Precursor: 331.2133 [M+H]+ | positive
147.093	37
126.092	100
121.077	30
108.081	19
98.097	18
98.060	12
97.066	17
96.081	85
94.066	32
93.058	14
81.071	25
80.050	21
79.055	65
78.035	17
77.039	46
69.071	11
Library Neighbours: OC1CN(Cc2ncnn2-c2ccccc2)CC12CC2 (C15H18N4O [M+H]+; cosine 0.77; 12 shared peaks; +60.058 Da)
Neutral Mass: 330.2056
Formula: C18H26N4O2
Fragments: 147.093 C9H11N2+, 126.092 C7H12NO+, 96.081 C6H10N+, 79.055 C6H7+, 77.039 C6H5+
Smiles: C(CC(=O)N1CCN(c2ccccn2)CC1)N1CC(O)C2(CC2)C1
Name: 3-{7-hydroxy-5-azaspiro[2.4]heptan-5-yl}-1-[4-(pyridin-2-yl)piperazin-1-yl]propan-1-one
Instrument: Bruker timsTOF Pro 2
Collision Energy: 60 eV
Ccs: 185.1
